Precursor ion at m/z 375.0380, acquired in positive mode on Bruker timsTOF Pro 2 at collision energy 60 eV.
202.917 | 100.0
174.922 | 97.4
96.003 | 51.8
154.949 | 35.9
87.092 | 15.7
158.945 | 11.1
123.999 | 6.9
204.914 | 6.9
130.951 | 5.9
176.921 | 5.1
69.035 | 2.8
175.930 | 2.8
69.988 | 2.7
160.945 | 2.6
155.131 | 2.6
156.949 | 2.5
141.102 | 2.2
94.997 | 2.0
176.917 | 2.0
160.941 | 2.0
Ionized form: [M+H]+. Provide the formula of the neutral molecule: C14H19BrN2O3S. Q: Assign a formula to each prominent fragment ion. 202.917 C6H4BrOS+, 174.922 C5H4BrS+, 154.949 C6H4Br+, 123.999 C6H4OS+, 96.003 C5H4S+, 87.092 C4H11N2+. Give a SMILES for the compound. CC(CS(=O)(=O)c1ccc(Br)cc1)C(=O)N1CCC(N)C1.
